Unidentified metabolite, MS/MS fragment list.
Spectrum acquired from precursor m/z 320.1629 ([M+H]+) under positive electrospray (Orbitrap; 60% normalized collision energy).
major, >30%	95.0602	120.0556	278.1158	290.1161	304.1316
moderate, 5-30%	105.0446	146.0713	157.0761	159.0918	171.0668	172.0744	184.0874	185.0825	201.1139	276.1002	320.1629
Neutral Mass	319.1545
Precursor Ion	C17H18N7+
Formula	C17H17N7
Class	Diazines / Pyrimidines and pyrimidine derivatives
Smiles	Nc1ncc(-c2ccnc(Nc3ccncc3)n2)c(CC2CC2)n1
Name	Pik-iii
